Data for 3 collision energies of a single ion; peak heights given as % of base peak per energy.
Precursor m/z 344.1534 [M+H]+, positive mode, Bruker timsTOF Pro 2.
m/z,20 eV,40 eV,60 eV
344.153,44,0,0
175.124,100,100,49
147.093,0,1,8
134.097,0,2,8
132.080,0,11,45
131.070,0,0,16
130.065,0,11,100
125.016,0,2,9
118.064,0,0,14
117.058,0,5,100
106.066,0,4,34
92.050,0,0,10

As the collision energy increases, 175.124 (C11H15N2+) gives way to 130.065 (C9H8N+) as the dominant ion.
Q: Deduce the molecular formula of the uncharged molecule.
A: C19H22ClN3O
Q: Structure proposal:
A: CC(C(=O)NCc1ccc(Cl)cc1)N1CCC(c2cccnc2)C1
